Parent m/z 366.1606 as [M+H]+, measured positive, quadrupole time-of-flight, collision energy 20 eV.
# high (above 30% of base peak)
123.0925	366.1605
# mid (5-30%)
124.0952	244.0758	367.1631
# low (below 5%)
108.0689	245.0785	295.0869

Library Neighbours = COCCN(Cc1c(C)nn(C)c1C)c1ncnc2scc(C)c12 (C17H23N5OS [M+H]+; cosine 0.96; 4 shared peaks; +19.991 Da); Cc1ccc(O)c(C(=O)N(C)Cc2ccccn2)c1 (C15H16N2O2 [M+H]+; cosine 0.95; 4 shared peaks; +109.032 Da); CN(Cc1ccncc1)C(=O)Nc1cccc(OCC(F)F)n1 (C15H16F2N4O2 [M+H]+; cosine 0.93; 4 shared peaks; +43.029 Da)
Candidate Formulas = C13H22ClF2N7O (-2.5 ppm), C16H23N5O3S (+3.2 ppm), C9H23F3N7O3P (-5.2 ppm), C17H24N3O4P (+7.9 ppm); 70 CHNOPSFCl formulas within 10 ppm
Formula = C16H23N5O3S
Precursor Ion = C16H24N5O3S+
Fragments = 295.0869 C12H15N4O3S+, 244.0758 C9H14N3O3S+, 123.0925 C7H11N2+
Groups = amide; sulfonamide; pyrrolidine; imidazole
Smiles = c1(C(=O)N2CCCC2)cc(S(=O)(=O)NC(c2ncc[nH]2)C(C)C)c[nH]1
